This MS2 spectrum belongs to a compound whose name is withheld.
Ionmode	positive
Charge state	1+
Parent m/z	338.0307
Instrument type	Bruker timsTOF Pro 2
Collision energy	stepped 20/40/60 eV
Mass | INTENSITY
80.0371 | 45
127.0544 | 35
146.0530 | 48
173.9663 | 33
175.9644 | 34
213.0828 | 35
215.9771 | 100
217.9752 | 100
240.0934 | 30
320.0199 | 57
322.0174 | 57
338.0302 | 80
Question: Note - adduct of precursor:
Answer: [M+H]+
Question: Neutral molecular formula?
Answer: C14H13BrFN3O
Question: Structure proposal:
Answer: OC1CC(c2ccc(F)cc2)N(c2ncncc2Br)C1
